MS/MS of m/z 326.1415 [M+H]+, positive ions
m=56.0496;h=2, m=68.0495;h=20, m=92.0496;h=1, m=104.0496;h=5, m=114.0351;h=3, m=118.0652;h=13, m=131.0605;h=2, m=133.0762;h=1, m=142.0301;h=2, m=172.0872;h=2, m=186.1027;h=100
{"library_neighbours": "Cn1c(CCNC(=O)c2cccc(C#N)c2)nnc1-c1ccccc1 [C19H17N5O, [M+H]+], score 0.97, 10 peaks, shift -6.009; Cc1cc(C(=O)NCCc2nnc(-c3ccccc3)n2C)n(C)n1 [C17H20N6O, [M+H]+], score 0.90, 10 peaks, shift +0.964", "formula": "C17H16FN5O", "groups": "amide, benzene ring, pyridine, aryl fluoride", "smiles": "Cn1c(CCNC(=O)c2ccc(F)cn2)nnc1-c1ccccc1", "instrument": "Orbitrap ID-X", "collision_energy": "NCE 60%"}
